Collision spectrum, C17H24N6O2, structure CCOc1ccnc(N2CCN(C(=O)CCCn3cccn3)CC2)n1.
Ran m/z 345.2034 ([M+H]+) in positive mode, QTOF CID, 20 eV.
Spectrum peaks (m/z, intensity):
strong (>30%): 137.0714 277.1663 345.2039
medium (5-30%): 192.1143 193.1097
CCS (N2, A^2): 178.4
